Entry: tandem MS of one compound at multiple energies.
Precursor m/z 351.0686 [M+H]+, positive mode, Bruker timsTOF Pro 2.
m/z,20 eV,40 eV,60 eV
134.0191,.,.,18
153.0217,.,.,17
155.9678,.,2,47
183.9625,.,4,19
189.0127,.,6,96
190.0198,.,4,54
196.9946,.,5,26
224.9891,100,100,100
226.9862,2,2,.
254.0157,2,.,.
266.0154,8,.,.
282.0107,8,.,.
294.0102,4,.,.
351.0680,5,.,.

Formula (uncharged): C15H15ClN4O2S. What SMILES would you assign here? Cn1cc(C(=O)N2CC(=O)N(C3CC3)C2)c(-c2ccc(Cl)s2)n1.
